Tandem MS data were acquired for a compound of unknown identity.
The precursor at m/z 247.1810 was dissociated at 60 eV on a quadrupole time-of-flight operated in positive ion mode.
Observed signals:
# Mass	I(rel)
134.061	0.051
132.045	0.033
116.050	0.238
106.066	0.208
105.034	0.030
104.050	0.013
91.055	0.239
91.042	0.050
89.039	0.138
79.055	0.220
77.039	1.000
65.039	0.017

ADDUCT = [M+H]+
FRAGMENTS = 116.050 C8H6N+; 106.066 C7H8N+; 91.055 C7H7+; 79.055 C6H7+; 77.039 C6H5+
FORMULA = C15H22N2O
RDBE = 6
SMILES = CNc1ccccc1C(=O)N1CCC(C)CC1C
